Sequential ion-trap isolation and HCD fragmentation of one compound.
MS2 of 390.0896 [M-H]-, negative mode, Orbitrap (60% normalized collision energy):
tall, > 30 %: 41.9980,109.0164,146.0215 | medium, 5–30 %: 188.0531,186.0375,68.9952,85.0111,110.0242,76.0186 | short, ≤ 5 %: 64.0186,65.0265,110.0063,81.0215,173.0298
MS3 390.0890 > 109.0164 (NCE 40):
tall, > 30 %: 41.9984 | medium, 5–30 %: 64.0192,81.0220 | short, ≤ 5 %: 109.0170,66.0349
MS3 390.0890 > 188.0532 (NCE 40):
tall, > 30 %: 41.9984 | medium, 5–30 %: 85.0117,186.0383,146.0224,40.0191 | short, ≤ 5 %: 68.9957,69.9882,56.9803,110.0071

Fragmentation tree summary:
C19H15F3N3OS- -(C8H5F3N2O)-> C11H10NS-
Identify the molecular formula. C19H16F3N3OS
Proposed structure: Cc1sc(CCNC(=O)c2ccc(C(F)(F)F)nc2)nc1-c1ccccc1
